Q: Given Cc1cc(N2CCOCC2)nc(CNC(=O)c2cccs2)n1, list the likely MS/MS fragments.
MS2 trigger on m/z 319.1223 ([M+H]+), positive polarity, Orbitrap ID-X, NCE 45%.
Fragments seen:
86.0599/0.37  107.0603/0.10  110.0600/0.02  110.9898/1.00  164.1182/0.02  174.1027/0.02  180.9839/0.02  192.1131/0.52  208.1320/0.02  235.1191/0.04  301.1121/0.31  319.1225/0.24
